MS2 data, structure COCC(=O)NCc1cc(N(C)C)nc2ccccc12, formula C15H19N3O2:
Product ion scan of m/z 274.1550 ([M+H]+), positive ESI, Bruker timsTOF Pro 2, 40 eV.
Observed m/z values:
274.1560 16% C15H20N3O2+; 214.1347 13% C13H16N3+; 212.1190 23% C13H14N3+; 201.1269 31%; 200.1194 35% C12H14N3+; 199.1235 4%; 197.0967 4%; 186.1144 100% C12H14N2+; 185.1062 28% C12H13N2+; 173.1084 19% C11H13N2+; 170.0847 22% C11H10N2+; 169.0770 13% C11H9N2+; 157.0857 21%; 156.0802 18% C11H10N+; 144.0812 10% C10H10N+; 143.0734 8% C10H9N+; 142.0662 13% C10H8N+; 130.0667 9% C9H8N+; 129.0704 5%; 115.0551 6%.
CCS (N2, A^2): 165.9
